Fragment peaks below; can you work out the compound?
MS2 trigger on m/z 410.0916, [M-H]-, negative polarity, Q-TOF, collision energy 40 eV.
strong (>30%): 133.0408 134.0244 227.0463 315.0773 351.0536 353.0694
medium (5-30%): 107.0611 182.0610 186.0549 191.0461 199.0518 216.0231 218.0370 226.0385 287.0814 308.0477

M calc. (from [M-H]-): 410.0916 + 1.0073 = 411.0989 Da
formula_candidates=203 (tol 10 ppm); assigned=C21H18ClN3O4; error=+0.7 ppm; rdbe=14
Product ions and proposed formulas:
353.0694 C19H14ClN2O3-, loss of C2H3NO
315.0773 C19H11N2O3-, loss of C2H6ClNO
227.0463 C12H7N2O3-, loss of C9H10ClNO
134.0244 C7H4NO2-, loss of C14H13ClN2O2
133.0408 C7H5N2O-, loss of C14H12ClNO3
Best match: NC(=O)COc1cccc(NC(=O)c2ccc(=O)n(Cc3ccccc3Cl)c2)c1 [C21H18ClN3O4]
